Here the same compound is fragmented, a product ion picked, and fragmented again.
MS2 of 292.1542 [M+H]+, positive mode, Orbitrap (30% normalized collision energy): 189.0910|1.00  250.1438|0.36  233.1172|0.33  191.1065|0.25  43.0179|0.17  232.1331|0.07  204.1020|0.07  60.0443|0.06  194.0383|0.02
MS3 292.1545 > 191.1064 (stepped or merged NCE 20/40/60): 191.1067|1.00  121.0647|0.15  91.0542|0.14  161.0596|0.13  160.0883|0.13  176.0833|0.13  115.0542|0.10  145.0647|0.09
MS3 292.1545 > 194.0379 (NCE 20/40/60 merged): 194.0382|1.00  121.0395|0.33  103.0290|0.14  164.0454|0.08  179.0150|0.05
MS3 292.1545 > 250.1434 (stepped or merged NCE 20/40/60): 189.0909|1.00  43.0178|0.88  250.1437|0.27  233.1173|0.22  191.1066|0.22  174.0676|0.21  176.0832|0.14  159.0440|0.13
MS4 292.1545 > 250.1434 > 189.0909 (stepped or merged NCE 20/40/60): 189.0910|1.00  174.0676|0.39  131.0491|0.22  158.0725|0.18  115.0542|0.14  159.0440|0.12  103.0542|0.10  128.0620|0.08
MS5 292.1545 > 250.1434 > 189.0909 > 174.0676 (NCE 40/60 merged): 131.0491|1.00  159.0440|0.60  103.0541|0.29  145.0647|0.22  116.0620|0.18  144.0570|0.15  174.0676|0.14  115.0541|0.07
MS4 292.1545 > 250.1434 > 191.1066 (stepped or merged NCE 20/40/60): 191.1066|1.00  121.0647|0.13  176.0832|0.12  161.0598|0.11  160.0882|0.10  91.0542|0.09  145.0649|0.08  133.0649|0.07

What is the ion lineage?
C16H22NO4+ -(C4H7NO2)-> C12H15O2+
C16H22NO4+ -(C2H2O)-> C14H20NO3+ -(C2H7NO)-> C12H13O2+ -(CH3)-> C11H10O2+
C16H22NO4+ -(C2H2O)-> C14H20NO3+ -(C2H5NO)-> C12H15O2+
1. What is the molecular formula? C16H21NO4
2. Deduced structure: COc1ccc(OC)c2c1CCC(NC(C)=O)(C(C)=O)C2
